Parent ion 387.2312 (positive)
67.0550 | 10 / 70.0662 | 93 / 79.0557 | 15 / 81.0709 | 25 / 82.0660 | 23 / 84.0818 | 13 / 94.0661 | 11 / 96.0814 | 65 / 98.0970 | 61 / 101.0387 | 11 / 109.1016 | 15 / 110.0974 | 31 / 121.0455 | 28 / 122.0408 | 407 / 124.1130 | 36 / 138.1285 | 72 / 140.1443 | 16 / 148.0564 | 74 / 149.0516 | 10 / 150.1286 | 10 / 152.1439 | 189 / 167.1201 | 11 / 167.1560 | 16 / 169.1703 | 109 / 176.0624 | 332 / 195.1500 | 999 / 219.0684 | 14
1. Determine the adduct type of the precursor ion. [M+H]+
2. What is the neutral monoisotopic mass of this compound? 386.2230
3. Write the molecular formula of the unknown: C20H27FN6O
4. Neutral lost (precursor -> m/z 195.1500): C9H9FN4
5. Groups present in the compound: tertiary amine, urea, benzene ring, piperidine, pyrrolidine, aryl fluoride
6. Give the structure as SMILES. CN1CCC(C2CCN(C(=O)NCc3nc(-c4ccc(F)cc4)n[nH]3)C2)CC1
7. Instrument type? Bruker timsTOF Pro 2
8. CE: 60 eV
9. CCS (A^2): 188.4
